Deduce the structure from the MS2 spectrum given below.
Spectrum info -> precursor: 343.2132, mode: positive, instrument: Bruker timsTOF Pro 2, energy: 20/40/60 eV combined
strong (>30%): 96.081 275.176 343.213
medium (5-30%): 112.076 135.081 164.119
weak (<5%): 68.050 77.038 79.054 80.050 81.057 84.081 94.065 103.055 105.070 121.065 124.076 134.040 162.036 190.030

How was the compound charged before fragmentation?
[M+H]+
Neutral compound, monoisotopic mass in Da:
342.2056
Diagnostic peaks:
121.065 = methoxybenzyl
Formula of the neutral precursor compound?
C19H26N4O2
In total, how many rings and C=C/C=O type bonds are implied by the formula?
9
Proposed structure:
COc1ccc(CCNC(=O)CN2CCCC2Cn2cccn2)cc1
